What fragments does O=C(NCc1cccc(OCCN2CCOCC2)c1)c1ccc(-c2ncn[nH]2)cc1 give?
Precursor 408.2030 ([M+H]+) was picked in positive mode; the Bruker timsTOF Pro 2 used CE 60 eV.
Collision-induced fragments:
LARGE (>30%) | 114.092; 144.056; 172.053
MEDIUM (5-30%) | 84.081; 112.076; 117.045; 70.066; 133.066; 105.070; 98.061; 86.061; 85.053
SMALL (<5%) | 79.055; 91.055; 90.035; 100.076; 86.097; 103.054; 77.039; 113.085
Collision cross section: 198.1
